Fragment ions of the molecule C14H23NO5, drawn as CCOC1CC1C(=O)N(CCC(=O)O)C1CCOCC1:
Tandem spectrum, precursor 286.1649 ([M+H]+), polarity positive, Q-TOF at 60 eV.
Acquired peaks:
80.052/16,85.029/100,86.071/19,96.045/42,98.062/16,106.065/18,116.052/16
